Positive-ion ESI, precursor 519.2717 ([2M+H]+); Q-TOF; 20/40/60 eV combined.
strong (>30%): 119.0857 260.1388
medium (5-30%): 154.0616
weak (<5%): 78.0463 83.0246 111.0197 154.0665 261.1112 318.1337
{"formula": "C14H17N3O2", "fragments": "260.1388 C14H18N3O2+; 154.0616 C6H8N3O2+; 119.0857 C9H11+; 111.0197 C4H3N2O2+", "smiles": "Cc1noc(C(=O)N(C)Cc2c(C)cccc2C)n1"}
